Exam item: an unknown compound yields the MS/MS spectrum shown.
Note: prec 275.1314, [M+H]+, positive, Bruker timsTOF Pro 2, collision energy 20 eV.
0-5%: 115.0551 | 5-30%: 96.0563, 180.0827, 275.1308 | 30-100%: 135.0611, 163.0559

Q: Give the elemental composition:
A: C14H15FN4O
Q: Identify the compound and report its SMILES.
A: CC(NC(=O)C1(c2ccccc2F)CC1)c1nc[nH]n1
